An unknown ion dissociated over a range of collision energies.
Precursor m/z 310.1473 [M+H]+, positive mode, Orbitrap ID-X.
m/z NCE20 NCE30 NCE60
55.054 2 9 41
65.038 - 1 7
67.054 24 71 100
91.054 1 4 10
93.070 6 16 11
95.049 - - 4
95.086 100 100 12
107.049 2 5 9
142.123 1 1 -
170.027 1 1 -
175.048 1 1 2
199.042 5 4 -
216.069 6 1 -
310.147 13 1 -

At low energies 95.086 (C7H11+) dominates the spectrum; 67.054 (C5H7+) does so at high energies.
FRAGMENTS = 95.086 C7H11+, 93.070 C7H9+, 67.054 C5H7+, 55.054 C4H7+
FORMULA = C16H23NO3S
SMILES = c1cc(S(=O)(=O)CCO)ccc1CNC1CCC12CCC2
